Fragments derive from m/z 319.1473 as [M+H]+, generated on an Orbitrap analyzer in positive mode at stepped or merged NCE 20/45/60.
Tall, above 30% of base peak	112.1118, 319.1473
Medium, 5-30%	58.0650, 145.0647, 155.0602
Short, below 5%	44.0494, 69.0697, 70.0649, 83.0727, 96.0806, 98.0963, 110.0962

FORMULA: C17H22N2O2S
SMILES: c1(S(=O)(=O)NCC2CCN(C)CC2)cccc2ccccc12
